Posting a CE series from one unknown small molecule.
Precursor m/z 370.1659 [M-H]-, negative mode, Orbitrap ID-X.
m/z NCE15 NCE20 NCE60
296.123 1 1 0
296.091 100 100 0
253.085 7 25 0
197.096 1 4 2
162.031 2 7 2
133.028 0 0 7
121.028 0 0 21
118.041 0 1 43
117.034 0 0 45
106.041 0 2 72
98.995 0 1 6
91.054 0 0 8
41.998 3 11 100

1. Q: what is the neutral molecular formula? C21H25NO5
2. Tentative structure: CC(C)(C)OC(=O)NC(Cc1ccc(OCc2ccccc2)cc1)C(=O)O
3. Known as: Boc-Tyr(Bzl)-OH
